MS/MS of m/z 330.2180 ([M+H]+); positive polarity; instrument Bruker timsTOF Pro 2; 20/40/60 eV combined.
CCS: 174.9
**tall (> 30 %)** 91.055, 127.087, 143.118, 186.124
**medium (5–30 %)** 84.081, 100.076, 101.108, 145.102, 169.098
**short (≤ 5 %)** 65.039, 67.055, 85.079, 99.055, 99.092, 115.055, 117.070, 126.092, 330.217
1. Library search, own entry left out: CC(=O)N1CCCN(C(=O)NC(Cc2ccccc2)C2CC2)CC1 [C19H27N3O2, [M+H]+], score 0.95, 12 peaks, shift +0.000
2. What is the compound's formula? C19H27N3O2
3. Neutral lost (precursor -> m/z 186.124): C11H12
4. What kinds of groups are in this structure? amide, urea, benzene ring
5. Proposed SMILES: C=CCCC(NC(=O)N1CCCN(C(C)=O)CC1)c1ccccc1
